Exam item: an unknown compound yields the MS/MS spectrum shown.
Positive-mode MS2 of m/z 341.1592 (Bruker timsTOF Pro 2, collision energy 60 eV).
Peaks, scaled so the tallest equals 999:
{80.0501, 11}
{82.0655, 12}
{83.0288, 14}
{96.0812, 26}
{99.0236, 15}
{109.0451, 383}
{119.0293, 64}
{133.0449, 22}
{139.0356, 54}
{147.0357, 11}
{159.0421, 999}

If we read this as [M+H]+, the neutral should be 341.1592 - 1.0073 = 340.1519 Da.
formula_candidates=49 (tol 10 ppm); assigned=C16H19F3N4O; error=+2.4 ppm; rdbe=8
Which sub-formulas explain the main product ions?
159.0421 C8H6F3+, loss of C8H14N4O
139.0356 C8H5F2+, loss of C8H15FN4O
119.0293 C8H4F+, loss of C8H16F2N4O
109.0451 C7H6F+, loss of C9H14F2N4O
Which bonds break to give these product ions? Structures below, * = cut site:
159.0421 *Cc1cccc(C(F)(F)F)c1
Identified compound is 3-[(1H-1,2,3-triazol-1-yl)methyl]-1-{[3-(trifluoromethyl)phenyl]methyl}piperidin-3-ol; C16H19F3N4O; OC1(Cn2ccnn2)CCCN(Cc2cccc(C(F)(F)F)c2)C1
